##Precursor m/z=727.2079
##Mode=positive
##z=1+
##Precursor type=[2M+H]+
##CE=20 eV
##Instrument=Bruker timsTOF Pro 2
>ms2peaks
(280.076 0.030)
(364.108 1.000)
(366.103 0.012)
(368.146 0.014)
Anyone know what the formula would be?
C15H17N5O4S
Exercise: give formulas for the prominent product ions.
364.108 C15H18N5O4S+
